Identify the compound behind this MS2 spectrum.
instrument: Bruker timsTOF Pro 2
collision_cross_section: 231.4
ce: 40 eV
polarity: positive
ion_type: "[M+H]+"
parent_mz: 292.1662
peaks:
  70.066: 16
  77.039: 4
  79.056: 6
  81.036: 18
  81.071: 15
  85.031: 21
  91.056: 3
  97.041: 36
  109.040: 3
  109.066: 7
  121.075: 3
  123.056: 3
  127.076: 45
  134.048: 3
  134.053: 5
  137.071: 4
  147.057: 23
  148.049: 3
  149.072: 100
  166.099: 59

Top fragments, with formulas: 166.099 C8H12N3O+; 149.072 C8H9N2O+; 147.057 C8H7N2O+; 127.076 C7H11O2+; 97.041 C4H5N2O+
Which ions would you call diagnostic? 70.066 = pyrrolinium (proline/pyrrolidine immonium)
Chemical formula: C15H21N3O3
Proposed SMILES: C1CCC(c2ccc(O)nn2)N1C(=O)CCC1CCCO1
